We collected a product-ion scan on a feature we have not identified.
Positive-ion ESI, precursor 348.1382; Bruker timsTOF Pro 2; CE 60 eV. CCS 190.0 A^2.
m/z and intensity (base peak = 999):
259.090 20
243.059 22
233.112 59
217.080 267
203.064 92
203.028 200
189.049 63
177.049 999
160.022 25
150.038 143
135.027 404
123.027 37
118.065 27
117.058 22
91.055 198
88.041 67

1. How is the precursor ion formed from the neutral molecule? [M+H]+
2. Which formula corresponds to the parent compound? C17H21N3O3S
3. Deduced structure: O=C(CNC(=O)OC)Nc1nc(-c2ccc(C(C)(C)C)cc2)cs1
4. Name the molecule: methyl N-({[4-(4-tert-butylphenyl)-1,3-thiazol-2-yl]carbamoyl}methyl)carbamate
